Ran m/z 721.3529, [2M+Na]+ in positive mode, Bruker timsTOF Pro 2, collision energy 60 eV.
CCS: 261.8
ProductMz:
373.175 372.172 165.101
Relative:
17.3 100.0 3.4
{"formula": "C18H27N3O2S", "smiles": "NC(=O)CC1CCCN(C(=O)NCC2(c3cccs3)CCCC2)C1", "name": "3-(carbamoylmethyl)-N-{[1-(thiophen-2-yl)cyclopentyl]methyl}piperidine-1-carboxamide"}
